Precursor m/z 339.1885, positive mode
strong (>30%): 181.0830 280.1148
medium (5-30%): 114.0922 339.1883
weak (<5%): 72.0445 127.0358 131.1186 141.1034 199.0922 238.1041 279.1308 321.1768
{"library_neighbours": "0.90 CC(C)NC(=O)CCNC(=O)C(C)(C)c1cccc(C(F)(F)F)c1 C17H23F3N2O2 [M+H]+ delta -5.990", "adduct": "[M+H]+", "candidate_formulas": "C18H24F2N2O2 (+1.9 ppm), C12H26N4O7 (+3.2 ppm), C17H29ClF2O2 (-3.5 ppm), C18H27FN2OS (-4.7 ppm), C16H32FO2PS (-9.6 ppm); 34 CHNOPSFCl formulas within 10 ppm", "formula": "C18H24F2N2O2", "rdbe": "7", "smiles": "CC(C)NC(=O)CCNC(=O)C1(c2ccc(F)cc2F)CCCC1", "instrument": "Bruker timsTOF Pro 2", "collision_energy": "20 eV", "ccs": "182.9"}
